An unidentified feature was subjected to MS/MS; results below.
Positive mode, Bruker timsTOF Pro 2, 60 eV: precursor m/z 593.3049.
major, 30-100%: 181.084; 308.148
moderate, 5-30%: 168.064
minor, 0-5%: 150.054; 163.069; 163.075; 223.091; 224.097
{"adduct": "[2M+Na]+", "fragments": "168.064 C6H11NNaO3+", "formula": "C14H23NO5", "rdbe": "4", "groups": "carboxylic acid, amide, morpholine", "smiles": "CC1CCC(CCC(=O)N2CCOCC2CC(=O)O)O1"}
